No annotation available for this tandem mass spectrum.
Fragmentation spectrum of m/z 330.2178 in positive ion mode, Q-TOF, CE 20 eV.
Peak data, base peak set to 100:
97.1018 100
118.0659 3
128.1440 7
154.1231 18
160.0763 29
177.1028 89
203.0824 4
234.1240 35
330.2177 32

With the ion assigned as [M+H]+, the free molecule has mass 330.2178 - 1.0073 = 329.2105.
Mass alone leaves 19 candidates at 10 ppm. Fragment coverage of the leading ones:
C19H27N3O2 +0.6 ppm, 100%
C9H25F2N9O2 +1.8 ppm, 93%
C14H28ClN7 +3.2 ppm, 93%
C19H27N3O2 (+0.6 ppm, RDBE 8) gives the best fit to the product ions.
Annotated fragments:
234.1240 C12H16N3O2+, loss of C7H12
203.0824 C11H11N2O2+, loss of C8H17N
177.1028 C10H13N2O+, loss of C9H15NO
160.0763 C10H10NO+, loss of C9H18N2O
154.1231 C9H16NO+, loss of C10H12N2O
128.1440 C8H18N+, loss of C11H10N2O2
97.1018 C7H13+, loss of C12H15N3O2
Best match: CN(C(=O)NCC1CC(=O)Nc2ccccc21)C1CCCCCC1 [C19H27N3O2]
The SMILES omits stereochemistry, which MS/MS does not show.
